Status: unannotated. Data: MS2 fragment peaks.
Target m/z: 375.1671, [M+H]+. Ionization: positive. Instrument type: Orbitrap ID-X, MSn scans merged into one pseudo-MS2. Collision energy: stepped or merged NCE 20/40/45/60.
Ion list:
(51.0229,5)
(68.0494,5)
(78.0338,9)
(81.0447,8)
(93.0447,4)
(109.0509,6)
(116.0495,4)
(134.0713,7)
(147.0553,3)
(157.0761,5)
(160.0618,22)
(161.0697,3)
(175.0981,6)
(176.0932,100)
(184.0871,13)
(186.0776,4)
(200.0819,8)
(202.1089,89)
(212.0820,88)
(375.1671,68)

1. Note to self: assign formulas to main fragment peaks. 212.0820 C12H10N3O+, 202.1089 C10H12N5+, 184.0871 C11H10N3+, 176.0932 C8H10N5+, 160.0618 C7H6N5+
2. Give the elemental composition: C19H18N8O
3. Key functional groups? pyridine, pyrimidine
4. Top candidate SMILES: Cc1nc2ncnn2c(N2CC(n3nc(-c4ccncc4)ccc3=O)C2)c1C
